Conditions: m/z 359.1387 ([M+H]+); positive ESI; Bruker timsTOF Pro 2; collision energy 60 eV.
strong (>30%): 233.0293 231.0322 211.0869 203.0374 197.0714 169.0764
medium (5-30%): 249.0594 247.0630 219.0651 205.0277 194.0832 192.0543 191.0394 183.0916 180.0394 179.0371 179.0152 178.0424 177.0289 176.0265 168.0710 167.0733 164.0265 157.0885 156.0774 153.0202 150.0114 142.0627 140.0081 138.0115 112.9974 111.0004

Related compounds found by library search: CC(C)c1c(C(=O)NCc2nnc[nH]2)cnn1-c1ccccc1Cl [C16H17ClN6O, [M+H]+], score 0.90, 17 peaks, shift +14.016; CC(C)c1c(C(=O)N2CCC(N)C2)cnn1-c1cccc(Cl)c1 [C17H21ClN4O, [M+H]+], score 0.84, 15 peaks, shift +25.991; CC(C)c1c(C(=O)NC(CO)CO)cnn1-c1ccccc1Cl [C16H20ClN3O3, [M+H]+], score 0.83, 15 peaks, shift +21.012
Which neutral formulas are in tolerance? C14H28ClFN2OS2 (-0.4 ppm), C10H18F4N8S (+0.8 ppm), C17H19ClN6O (+1.5 ppm), C11H20F6N2O4 (-3.6 ppm), C17H24F2N2S2 (-9.7 ppm); 91 CHNOPSFCl formulas within 10 ppm
Neutral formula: C17H19ClN6O
What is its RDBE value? 11
Deduced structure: CC(C)c1c(C(=O)NCc2cn(C)nn2)cnn1-c1ccc(Cl)cc1
